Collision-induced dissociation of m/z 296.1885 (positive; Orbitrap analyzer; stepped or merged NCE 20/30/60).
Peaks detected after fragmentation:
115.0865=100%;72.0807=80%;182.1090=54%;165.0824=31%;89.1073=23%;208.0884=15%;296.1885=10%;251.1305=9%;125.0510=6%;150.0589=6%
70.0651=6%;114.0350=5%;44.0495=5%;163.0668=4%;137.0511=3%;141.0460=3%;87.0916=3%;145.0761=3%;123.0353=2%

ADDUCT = [M+H]+
FORMULA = C14H22FN5O
SMILES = CN(C)CCNC(=O)NC1CCN(c2ncccc2F)C1
